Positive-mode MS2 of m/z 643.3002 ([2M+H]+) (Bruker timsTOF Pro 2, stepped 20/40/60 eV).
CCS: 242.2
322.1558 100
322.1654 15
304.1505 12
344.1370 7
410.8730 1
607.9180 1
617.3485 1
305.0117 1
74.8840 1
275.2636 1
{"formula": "C19H19N3O2", "precursor_ion": "C38H39N6O4+"}
